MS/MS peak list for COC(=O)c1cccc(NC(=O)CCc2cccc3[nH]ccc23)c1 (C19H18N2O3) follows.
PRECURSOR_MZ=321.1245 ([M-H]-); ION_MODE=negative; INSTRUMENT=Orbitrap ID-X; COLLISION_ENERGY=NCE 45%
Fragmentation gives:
strong (>30%): 150.055 [C8H8NO2-] 170.060 [C11H8NO-]
medium (5-30%): 92.050 [C6H6N-] 135.032 [C7H5NO2-]
weak (<5%): 91.042 [C6H5N-]
